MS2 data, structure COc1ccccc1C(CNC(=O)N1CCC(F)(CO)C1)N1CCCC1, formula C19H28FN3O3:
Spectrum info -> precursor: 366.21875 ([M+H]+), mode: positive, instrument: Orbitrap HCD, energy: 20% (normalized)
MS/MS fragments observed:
STRONG (30-100%) at m/z 295.14533.
MEDIUM (5-30%) at m/z 146.06121 176.07055 247.14386 366.21786.
WEAK (0-5%) at m/z 150.09134.
